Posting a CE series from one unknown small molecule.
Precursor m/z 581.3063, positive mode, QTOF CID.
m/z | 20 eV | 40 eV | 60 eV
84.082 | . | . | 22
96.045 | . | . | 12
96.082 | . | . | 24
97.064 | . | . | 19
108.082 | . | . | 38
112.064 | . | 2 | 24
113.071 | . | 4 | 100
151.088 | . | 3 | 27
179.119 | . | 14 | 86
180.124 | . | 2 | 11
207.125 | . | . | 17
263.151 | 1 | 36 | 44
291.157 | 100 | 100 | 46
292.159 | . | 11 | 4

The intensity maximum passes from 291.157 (C13H19N6O2+) at low energy to 113.071 (C5H9N2O+) at high energy.
Which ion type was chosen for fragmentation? [2M+H]+. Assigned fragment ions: 291.157 C13H19N6O2+, 207.125 C10H15N4O+, 151.088 C8H11N2O+, 113.071 C5H9N2O+, 108.082 C7H10N+, 97.064 C6H9O+, 96.082 C6H10N+, 96.045 C5H6NO+. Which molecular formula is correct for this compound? C13H18N6O2. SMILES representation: [nH]1cc(OC2CCCC2NC(=O)Cc2cnnn2C)cn1. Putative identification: 2-(1-methyl-1H-1,2,3-triazol-5-yl)-N-[(1S,2R)-2-(1H-pyrazol-4-yloxy)cyclopentyl]acetamide.
